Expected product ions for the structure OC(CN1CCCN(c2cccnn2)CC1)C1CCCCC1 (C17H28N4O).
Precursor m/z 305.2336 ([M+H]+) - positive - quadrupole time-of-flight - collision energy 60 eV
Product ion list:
strong (>30%): 108.0559 136.0871 134.0720
medium (5-30%): 81.0444 162.1030 106.0403 107.0609 95.0606 80.0488 79.0283
weak (<5%): 120.0543 96.0558 94.0519 93.0443 148.0874 135.0904
